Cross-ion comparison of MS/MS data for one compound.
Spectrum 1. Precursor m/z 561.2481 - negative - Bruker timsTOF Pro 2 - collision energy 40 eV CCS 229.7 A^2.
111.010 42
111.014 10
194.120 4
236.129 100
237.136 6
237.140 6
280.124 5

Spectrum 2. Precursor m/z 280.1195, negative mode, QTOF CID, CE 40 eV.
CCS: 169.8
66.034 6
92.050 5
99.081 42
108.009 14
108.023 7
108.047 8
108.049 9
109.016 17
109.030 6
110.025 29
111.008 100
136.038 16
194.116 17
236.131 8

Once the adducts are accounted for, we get 281.1277 from 561.2481 as [2M-H]-, 281.1268 from 280.1195 as [M-H]-.
{"formula": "C14H19NO5", "fragments": "from the [M-H]- precursor, 236.131 C13H18NO3-, 111.008 C5H3O3-, 110.025 C5H4NO2-, 108.009 C5H2NO2-, 99.081 C6H11O-", "smiles": "CC(C)CC1COCCN1C(=O)c1ccc(C(=O)O)o1"}
